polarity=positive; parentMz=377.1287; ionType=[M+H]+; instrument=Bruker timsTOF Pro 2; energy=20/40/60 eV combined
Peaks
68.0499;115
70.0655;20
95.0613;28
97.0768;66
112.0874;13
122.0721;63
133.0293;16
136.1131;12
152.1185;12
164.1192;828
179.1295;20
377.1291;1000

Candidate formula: C17H20N4O4S
Calculated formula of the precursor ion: C17H21N4O4S+
Annotated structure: CC(C)c1nc2n(n1)CCCC2NS(=O)(=O)c1ccc2c(c1)C(=O)OC2
